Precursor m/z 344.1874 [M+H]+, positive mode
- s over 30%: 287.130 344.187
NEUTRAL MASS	343.1808
FORMULA	C18H22FN5O
FRAGMENTS	287.130 C15H16FN4O+
SMILES	Cc1nc(N2CCN(C)CC2)nc(C)c1NC(=O)c1cccc(F)c1
NAME	N-[4,6-dimethyl-2-(4-methylpiperazin-1-yl)pyrimidin-5-yl]-3-fluorobenzamide
INSTRUMENT	Orbitrap ID-X
COLLISION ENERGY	20% (normalized)
